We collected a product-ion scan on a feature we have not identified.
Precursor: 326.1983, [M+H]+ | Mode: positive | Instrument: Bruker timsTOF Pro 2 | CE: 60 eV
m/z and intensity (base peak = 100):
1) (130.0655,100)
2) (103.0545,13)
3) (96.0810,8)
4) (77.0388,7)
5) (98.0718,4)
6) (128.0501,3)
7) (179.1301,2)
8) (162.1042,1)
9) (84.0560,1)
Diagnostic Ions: 77.0388 = phenyl
Formula: C18H23N5O
Groups: alcohol, tertiary amine, benzene ring, indole, piperidine
Smiles: [nH]1ccc2c(CN3CCCC(O)(Cc4nncn4C)C3)cccc12
